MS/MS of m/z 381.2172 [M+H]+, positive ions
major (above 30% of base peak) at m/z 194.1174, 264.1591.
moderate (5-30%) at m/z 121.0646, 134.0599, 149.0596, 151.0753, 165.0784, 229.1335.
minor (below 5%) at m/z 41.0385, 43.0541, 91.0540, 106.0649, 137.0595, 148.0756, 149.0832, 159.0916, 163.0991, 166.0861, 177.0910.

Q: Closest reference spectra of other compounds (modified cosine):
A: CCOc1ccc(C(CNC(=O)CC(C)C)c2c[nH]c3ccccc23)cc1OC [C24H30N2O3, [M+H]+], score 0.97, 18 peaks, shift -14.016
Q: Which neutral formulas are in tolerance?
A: C23H28N2O3 (-0.2 ppm), C16H28N8OS (-2.0 ppm), C10H27F3N8O4 (-2.1 ppm), C20H35ClF2S (-4.4 ppm); 26 CHNOPSFCl formulas within 5 ppm
Q: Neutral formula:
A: C23H28N2O3
Q: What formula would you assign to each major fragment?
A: 264.1591 C15H22NO3+; 229.1335 C14H17N2O+; 194.1174 C11H16NO2+; 163.0991 C10H13NO+; 159.0916 C10H11N2+; 151.0753 C9H11O2+; 149.0596 C9H9O2+; 121.0646 C8H9O+
Q: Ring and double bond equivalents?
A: 11
Q: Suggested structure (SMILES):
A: CCOc1ccc(C(CNC(=O)C(C)C)c2c[nH]c3ccccc23)cc1OC
Q: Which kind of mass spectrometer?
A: Orbitrap ID-X
Q: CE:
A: stepped or merged NCE 15/20/60
